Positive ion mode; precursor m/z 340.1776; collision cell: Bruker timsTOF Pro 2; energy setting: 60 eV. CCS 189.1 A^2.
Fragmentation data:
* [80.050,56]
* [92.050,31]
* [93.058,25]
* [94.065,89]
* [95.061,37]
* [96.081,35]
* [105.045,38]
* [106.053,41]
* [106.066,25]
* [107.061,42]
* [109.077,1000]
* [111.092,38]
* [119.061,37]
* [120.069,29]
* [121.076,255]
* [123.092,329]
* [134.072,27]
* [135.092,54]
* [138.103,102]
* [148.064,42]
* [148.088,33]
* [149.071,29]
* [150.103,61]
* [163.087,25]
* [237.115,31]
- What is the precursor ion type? [M+H]+
- Assigned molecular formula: C18H21N5O2
- Proposed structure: COc1ccccc1-c1noc(C2CNCC2c2cnn(C)c2C)n1
